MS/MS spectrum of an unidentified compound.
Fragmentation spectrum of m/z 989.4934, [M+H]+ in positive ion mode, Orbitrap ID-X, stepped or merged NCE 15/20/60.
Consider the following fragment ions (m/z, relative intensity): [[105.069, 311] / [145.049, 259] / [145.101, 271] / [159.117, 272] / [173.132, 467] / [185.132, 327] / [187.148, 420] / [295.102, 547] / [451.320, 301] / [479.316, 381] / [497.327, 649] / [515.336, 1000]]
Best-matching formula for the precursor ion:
C48H77O21+
Which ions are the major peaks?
295.102 C11H19O9+, 145.049 C6H9O4+
Chemical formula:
C48H76O21
Structural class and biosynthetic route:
Terpenoids > Triterpenoids
Structure, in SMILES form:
C1(O)C(O)C(CO)OC(OC2COC(OC3C(O)CC4(C)C(CCC5(C)C4CC=C4C6CC(C)(C(=O)OC)CCC6(C(=O)OC6OC(CO)C(O)C(O)C6O)CCC45C)C3(C)CO)C(O)C2O)C1O
Which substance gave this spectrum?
Esculentoside H
In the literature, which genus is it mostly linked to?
Phytolacca
